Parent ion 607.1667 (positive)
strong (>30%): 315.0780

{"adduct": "[2M+Na]+", "formula": "C14H16N2O3S", "instrument": "Bruker timsTOF Pro 2", "collision_energy": "40 eV", "ccs": "237.5"}
